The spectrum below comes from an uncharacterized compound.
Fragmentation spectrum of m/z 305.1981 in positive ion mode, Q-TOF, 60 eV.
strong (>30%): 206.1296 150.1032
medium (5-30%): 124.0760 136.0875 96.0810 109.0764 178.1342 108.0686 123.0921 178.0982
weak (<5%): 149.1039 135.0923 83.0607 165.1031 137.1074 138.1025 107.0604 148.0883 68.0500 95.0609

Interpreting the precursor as [M+H]+ gives M = 305.1981 - 1.0073, i.e. 304.1908 Da.
Only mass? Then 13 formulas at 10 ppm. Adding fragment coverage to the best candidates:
C16H24N4O2 +3.0 ppm, 99%
C11H25ClN8 +5.8 ppm, 53%
C9H21FN10O +8.0 ppm, 97%
Tie-break: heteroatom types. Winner C16H24N4O2 (+3.0 ppm, RDBE 7); runner-up C9H21FN10O needs more element kinds.
My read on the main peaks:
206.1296 C11H16N3O+, loss of C5H9NO
150.1032 C8H12N3+, loss of C8H13NO2
136.0875 C7H10N3+, loss of C9H15NO2
124.0760 C7H10NO+, loss of C9H15N3O
96.0810 C6H10N+, loss of C10H15N3O2
Candidate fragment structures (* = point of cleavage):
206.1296 *C1(O)CCCN(c2cc(C)nc(C)n2)C1
We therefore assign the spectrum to Cc1cc(N2CCCC(O)(C(=O)N3CCCC3)C2)nc(C)n1, a compound of formula C16H24N4O2.
